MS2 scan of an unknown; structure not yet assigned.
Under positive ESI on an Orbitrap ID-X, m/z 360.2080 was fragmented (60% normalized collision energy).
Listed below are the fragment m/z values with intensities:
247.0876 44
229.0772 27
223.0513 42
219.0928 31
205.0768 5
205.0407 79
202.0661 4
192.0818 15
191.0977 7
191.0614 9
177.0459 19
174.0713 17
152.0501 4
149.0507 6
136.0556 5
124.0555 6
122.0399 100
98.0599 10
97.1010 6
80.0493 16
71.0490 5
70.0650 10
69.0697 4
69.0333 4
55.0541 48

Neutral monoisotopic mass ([M+H]+): 360.2080 - 1.0073 = 359.2007 Da
5 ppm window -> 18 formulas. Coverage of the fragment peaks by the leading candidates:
C20H26FN3O2 -0.5 ppm, 92%
C21H30NO2P -1.9 ppm, 63%
C13H26FN9S -2.4 ppm, 63%
C15H29N5O3S +4.5 ppm, 69%
On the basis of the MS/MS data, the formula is C20H26FN3O2 (-0.5 ppm; 9 rings and double bonds).
Fragments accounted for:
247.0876 C13H12FN2O2+, loss of C7H15N
229.0772 C13H10FN2O+, loss of C7H17NO
219.0928 C12H12FN2O+, loss of C8H15NO
205.0407 C10H6FN2O2+, loss of C10H21N
177.0459 C9H6FN2O+, loss of C11H21NO
98.0599 C5H8NO+, loss of C15H19FN2O
80.0493 C5H6N+, loss of C15H21FN2O2
70.0650 C4H8N+, loss of C16H19FN2O2
55.0541 C4H7+, loss of C16H20FN3O2
The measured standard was 1-(4-fluorophenyl)-N-(2-methylcyclohexyl)-4-propoxy-1H-pyrazole-3-carboxamide (C20H26FN3O2), SMILES C1CCC(NC(=O)c2nn(-c3ccc(F)cc3)cc2OCCC)C(C)C1.
